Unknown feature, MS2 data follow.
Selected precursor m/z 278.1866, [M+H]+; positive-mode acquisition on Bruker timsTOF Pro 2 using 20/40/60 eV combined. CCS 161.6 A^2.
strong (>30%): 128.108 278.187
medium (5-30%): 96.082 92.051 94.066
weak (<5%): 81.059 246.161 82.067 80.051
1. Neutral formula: C15H23N3O2
2. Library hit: N-{[(2S,4S)-4-methoxy-1-methylpyrrolidin-2-yl]methyl}-N,3-dimethylpyridine-2-carboxamide
3. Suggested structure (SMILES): C(C1CC(OC)CN1C)N(C)C(=O)c1ncccc1C
